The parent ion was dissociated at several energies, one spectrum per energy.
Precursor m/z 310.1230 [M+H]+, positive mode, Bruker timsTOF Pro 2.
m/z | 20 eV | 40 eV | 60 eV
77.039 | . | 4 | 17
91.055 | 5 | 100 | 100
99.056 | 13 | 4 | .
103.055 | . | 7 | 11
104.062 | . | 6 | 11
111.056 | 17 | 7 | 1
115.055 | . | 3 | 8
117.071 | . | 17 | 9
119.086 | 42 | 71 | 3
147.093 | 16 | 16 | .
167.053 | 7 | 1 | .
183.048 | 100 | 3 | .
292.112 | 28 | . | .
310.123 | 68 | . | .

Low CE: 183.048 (C9H11O2S+) most intense. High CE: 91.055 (C7H7+) most intense.
FRAGMENTS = 292.112 C14H18N3O2S+; 183.048 C9H11O2S+; 119.086 C9H11+; 117.071 C9H9+; 111.056 C5H7N2O+; 104.062 C8H8+; 103.055 C8H7+; 99.056 C4H7N2O+
FORMULA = C14H19N3O3S
SMILES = Cc1noc(CCNS(=O)(=O)c2ccc(C(C)C)cc2)n1
